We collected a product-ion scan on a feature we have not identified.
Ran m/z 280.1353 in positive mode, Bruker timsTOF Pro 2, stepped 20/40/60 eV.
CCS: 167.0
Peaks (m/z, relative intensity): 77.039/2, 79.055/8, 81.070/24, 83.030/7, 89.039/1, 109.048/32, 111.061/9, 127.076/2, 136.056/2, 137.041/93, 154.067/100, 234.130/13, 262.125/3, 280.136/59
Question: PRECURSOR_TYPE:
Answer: [M+H]+
Question: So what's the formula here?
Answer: C15H18FNO3
Question: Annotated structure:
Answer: Cc1ccc(C(=O)NC2CCC(C(=O)O)CC2)c(F)c1
Question: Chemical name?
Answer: 4-(2-fluoro-4-methylbenzamido)cyclohexane-1-carboxylic acid
